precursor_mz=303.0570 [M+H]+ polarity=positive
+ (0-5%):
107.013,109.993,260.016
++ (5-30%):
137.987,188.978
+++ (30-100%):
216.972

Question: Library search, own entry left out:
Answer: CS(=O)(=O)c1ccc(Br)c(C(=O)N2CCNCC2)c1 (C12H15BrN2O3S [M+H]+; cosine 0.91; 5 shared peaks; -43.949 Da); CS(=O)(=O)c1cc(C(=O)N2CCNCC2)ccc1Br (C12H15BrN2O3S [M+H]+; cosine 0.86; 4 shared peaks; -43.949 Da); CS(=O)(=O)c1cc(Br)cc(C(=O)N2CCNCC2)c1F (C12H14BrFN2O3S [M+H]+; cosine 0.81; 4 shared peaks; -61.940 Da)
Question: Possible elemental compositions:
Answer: C12H15ClN2O3S (+1.8 ppm), C10H14N4O3S2 (-3.3 ppm), C14H13ClF2O3 (-8.0 ppm); 66 CHNOPSFCl formulas within 10 ppm
Question: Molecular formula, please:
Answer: C12H15ClN2O3S
Question: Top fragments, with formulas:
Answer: 216.972 C8H6ClO3S+; 188.978 C7H6ClO2S+; 137.987 C7H3ClO+
Question: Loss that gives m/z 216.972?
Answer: C4H10N2
Question: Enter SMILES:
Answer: CS(=O)(=O)c1ccc(Cl)c(C(=O)N2CCNCC2)c1
Question: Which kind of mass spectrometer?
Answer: Bruker timsTOF Pro 2
Question: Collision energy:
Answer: 40 eV
Question: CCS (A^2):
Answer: 194.3
